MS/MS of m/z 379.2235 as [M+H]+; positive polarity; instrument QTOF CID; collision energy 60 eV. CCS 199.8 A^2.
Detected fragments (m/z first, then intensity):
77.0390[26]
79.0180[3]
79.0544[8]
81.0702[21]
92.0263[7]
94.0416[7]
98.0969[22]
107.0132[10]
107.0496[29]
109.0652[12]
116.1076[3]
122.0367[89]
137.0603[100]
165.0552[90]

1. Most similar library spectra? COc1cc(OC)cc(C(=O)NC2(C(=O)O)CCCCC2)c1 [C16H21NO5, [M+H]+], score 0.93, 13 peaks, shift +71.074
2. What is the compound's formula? C20H30N2O5
3. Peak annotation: 165.0552 C9H9O3+, 137.0603 C8H9O2+, 122.0367 C7H6O2+
4. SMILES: COc1cc(OC)cc(C(=O)NC(C(=O)NC2CCCCC2O)C(C)C)c1
